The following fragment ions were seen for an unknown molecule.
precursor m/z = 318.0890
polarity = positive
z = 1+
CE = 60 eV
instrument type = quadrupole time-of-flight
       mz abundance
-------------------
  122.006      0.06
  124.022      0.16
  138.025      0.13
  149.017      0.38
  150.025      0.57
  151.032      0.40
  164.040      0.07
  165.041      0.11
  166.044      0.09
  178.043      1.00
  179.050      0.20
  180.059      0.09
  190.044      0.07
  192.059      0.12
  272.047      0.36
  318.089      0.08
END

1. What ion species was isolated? [M+H]+
2. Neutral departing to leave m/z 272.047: C2H6O
3. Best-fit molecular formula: C13H14F3N3OS
4. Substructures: alcohol; aniline nitrogen; piperidine; thiophene; pyrimidine; trifluoromethyl
5. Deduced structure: N1(c2ncnc3scc(C)c23)CCCC(O)(C(F)(F)F)C1
6. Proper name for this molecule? 1-{5-methylthieno[2,3-d]pyrimidin-4-yl}-3-(trifluoromethyl)piperidin-3-ol
